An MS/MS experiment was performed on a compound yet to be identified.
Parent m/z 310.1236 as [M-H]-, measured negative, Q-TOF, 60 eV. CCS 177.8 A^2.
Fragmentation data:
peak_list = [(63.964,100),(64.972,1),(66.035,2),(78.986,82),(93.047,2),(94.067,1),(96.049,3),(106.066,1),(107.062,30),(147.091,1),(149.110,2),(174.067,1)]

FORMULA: C14H21N3O3S
GROUPS: amide, pyrazole
SMILES: CCCn1ncc(C(=O)NC2CCS(=O)(=O)C2)c1C1CC1
